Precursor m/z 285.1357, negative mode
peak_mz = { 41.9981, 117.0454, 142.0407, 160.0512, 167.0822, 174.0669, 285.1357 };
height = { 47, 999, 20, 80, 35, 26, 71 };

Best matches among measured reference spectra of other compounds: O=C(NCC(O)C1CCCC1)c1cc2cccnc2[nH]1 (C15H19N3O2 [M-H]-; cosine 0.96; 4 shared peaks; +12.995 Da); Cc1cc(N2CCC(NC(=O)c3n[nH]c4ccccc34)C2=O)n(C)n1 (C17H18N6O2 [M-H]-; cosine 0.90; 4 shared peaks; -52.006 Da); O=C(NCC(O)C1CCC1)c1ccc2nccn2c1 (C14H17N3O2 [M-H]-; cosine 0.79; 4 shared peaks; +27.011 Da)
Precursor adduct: [M-H]-
Provide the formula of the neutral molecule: C15H18N4O2
Formula, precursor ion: C15H17N4O2-
Present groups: amide, pyridine
Propose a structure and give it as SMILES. O=C(NC1CCCC1C(=O)NC)c1ccc2[nH]ccc2n1
MS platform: Orbitrap ID-X
Collision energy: NCE 45
